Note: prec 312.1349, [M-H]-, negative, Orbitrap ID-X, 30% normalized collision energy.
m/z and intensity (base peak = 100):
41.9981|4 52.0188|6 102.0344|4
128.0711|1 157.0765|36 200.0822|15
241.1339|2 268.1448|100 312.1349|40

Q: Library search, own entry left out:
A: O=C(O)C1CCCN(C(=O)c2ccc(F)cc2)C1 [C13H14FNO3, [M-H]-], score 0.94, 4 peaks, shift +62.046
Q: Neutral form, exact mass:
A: 313.1426
Q: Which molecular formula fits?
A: C17H19N3O3
Q: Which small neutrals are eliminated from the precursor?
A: CO2 (carbon dioxide) to 268.1448
Q: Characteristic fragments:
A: 41.9981 = cyanate
Q: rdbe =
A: 10
Q: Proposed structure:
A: O=C(O)C1CCCN(C(=O)c2cnn(Cc3ccccc3)c2)C1
